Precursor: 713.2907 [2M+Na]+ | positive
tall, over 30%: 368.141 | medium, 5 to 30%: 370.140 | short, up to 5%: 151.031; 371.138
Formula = C18H23N3O2S
Precursor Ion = C36H46N6NaO4S2+
Smiles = COc1ccc2c(c1)CCCC2CNC(=O)N(C)Cc1cscn1
Name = 1-[(6-methoxy-1,2,3,4-tetrahydronaphthalen-1-yl)methyl]-3-methyl-3-[(1,3-thiazol-4-yl)methyl]urea
Instrument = Bruker timsTOF Pro 2
Collision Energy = stepped 20/40/60 eV
Ccs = 252.1
